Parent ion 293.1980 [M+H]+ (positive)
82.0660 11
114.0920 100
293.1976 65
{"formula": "C15H24N4O2", "smiles": "COC1CC(C(=O)Nc2cnc(C(C)(C)C)nc2)N(C)C1", "name": "(2S,4S)-N-(2-tert-butylpyrimidin-5-yl)-4-methoxy-1-methylpyrrolidine-2-carboxamide", "instrument": "Bruker timsTOF Pro 2", "collision_energy": "20 eV", "ccs": "181.4"}
